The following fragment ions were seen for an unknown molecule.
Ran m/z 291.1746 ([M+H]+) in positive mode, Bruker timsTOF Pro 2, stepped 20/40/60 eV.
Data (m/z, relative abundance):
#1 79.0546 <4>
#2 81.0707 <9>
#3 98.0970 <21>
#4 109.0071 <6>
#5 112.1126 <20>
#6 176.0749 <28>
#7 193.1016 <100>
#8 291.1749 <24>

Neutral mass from [M+H]+: 291.1746 - 1.0073 = 290.1673 Da.
10 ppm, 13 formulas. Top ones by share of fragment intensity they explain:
C21H22O +0.9 ppm, 64%
C11H20F2N6O +2.3 ppm, 97%
C13H26N2O3S +3.1 ppm, 100%
C14H19FN6 +6.2 ppm, 97%
Preferred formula C13H26N2O3S -- +3.1 ppm, RDBE 2, strongest fragment support.
Fragment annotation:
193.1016 C7H17N2O2S+, loss of C6H10O
176.0749 C7H14NO2S+, loss of C6H13NO
112.1126 C7H14N+, loss of C6H13NO3S
98.0970 C6H12N+, loss of C7H15NO3S
81.0707 C6H9+, loss of C7H18N2O3S
For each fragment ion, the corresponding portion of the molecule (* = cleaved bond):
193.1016 *NS(=O)(=O)N1CC(C)CC(C)C1
176.0749 *S(=O)(=O)N1CC(C)CC(C)C1
112.1126 *N1CC(C)CC(C)C1
81.0707 *C1CCC(*)CC1
The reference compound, CC1CC(C)CN(S(=O)(=O)NC2CCC(O)CC2)C1, has the formula C13H26N2O3S.
